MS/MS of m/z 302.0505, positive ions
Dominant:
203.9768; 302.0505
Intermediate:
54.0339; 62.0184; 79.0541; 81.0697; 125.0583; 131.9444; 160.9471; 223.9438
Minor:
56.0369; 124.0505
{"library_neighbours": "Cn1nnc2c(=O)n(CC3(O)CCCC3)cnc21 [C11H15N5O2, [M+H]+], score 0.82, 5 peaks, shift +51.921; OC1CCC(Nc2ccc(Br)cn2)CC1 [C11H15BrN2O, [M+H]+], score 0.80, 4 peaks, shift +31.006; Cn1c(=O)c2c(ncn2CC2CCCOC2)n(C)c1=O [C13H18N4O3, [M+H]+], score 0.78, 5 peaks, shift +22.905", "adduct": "[M+H]+", "formula": "C11H16BrN3O2", "fragments": "203.9768 C5H7BrN3O+, 125.0583 C5H7N3O+, 81.0697 C6H9+, 79.0541 C6H7+, 54.0339 C3H4N+", "smiles": "c1(Br)c(NC2CCC(O)CC2)cnn(C)c1=O", "instrument": "Orbitrap ID-X, MSn scans merged into one pseudo-MS2", "collision_energy": "NCE 20/30/40/45/60 merged"}
